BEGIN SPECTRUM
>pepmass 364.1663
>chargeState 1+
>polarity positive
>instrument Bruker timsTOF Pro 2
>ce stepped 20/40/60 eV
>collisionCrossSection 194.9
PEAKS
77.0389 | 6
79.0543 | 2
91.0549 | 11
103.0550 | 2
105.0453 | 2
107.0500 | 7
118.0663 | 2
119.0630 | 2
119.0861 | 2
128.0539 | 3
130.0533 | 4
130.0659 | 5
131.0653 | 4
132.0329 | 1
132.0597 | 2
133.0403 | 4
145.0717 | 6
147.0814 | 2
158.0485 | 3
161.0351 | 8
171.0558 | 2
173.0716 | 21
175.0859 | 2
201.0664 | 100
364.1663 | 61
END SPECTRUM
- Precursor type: [M+H]+
- Formula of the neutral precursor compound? C21H21N3O3
- Deduced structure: O=C(c1ccc2c(c1)[nH]c(=O)n2C1CC1)N1CC(COc2ccccc2)C1
